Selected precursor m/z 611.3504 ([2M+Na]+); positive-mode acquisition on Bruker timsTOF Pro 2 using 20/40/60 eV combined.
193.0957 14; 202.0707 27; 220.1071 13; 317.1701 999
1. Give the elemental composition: C13H22N6O2
2. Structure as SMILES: CC1COCCCN1C(=O)NCc1nnnn1CC1CC1
3. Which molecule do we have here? N-{[1-(cyclopropylmethyl)-1H-1,2,3,4-tetrazol-5-yl]methyl}-3-methyl-1,4-oxazepane-4-carboxamide
